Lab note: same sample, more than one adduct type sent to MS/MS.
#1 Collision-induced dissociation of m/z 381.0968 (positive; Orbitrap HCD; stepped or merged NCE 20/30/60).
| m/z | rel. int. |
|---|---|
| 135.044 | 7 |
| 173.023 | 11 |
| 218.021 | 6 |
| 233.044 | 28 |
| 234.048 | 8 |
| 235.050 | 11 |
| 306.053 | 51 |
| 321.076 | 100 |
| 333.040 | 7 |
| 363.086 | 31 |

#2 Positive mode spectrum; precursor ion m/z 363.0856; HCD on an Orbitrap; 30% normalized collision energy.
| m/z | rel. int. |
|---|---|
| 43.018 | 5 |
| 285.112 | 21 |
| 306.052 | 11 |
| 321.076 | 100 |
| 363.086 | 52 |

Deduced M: 398.1001 from 381.0968 as [M+H-H2O]+; 398.0995 from 363.0856 as [M+H-2H2O]+.
Question: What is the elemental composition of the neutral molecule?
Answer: C21H18O8
Question: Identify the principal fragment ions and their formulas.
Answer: from the [M+H-2H2O]+ precursor, 321.076 C19H13O5+, 306.052 C18H10O5+, 43.018 C2H3O+
Question: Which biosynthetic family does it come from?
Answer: Polyketides > Polycyclic aromatic polyketides > Anthracyclines
Question: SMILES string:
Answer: COc1cccc2c1C(=O)c1c(O)c3c(c(O)c1C2=O)CC(O)(C(C)=O)CC3O
Question: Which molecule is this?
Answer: Daunomycinone
Question: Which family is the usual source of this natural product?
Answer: Streptomycetaceae
